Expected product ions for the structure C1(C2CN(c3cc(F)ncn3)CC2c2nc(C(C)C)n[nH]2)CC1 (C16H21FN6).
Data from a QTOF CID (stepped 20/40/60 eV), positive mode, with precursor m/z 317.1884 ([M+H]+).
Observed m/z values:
large, >30% | 317.1893
medium, 5-30% | 204.1502 / 192.1499 / 164.0621 / 150.1029 / 138.1030 / 126.0467 / 112.0874
CCS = 177.9
